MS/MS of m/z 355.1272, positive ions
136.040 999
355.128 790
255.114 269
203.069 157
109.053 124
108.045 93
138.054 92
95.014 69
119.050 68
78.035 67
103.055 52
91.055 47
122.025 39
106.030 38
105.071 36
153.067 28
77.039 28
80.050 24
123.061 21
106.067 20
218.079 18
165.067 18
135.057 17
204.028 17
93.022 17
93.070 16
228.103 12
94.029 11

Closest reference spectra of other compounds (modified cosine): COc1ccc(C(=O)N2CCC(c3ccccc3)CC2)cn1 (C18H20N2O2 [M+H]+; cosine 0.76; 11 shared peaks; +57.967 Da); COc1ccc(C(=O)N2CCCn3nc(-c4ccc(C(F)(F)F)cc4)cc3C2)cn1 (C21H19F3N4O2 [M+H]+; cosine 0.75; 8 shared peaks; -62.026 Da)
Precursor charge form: [M+H]+
Neutral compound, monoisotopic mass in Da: 354.1191
Candidate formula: C17H17F3N2O3
Major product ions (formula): 203.069 C10H10F3O+; 138.054 C7H8NO2+
Loss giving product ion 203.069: C7H8N2O2
Key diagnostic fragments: 77.039 = phenyl
Functional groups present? amide; methoxy; benzene ring; pyridine; trifluoromethyl
Best-matching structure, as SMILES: c1cc(OC)ncc1C(=O)NCc1ccc(COCC(F)(F)F)cc1
MS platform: Bruker timsTOF Pro 2
Which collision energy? 20/40/60 eV combined
CCS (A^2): 178.6
